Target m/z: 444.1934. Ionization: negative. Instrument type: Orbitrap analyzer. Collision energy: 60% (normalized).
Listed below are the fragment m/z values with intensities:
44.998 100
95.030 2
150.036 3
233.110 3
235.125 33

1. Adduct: [M+HCOO]-
2. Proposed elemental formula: C22H26FN3O3
3. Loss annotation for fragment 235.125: C10H11NO4
4. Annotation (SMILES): c1cc(F)ccc1CNC(=O)C1CCN(C(=O)NCc2cccc(OC)c2)CC1
